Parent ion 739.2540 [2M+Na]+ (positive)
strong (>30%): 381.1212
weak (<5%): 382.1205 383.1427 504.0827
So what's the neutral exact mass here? 358.1317. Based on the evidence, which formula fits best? C22H18N2O3. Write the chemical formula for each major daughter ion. 381.1212 C22H18N2NaO3+. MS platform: Bruker timsTOF Pro 2. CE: 40 eV. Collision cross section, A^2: 269.4.
